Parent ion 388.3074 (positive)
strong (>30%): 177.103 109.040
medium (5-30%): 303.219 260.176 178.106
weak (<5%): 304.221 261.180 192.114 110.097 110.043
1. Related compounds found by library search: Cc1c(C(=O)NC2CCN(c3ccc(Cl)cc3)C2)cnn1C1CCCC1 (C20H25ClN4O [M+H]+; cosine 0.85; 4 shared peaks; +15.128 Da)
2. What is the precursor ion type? [M+H]+
3. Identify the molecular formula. C22H37N5O
4. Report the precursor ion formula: C22H38N5O+
5. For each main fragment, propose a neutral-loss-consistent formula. 260.176 C15H22N3O+; 177.103 C10H13N2O+; 109.040 C5H5N2O+
6. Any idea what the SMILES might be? Cc1c(C(=O)NCC2(N3CCCCC3)CCN(C)CC2)cnn1C1CCCC1
7. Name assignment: 1-cyclopentyl-5-methyl-N-({1'-methyl-[1,4'-bipiperidin]-4'-yl}methyl)-1H-pyrazole-4-carboxamide
8. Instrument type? Bruker timsTOF Pro 2
9. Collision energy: 40 eV
10. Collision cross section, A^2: 203.7
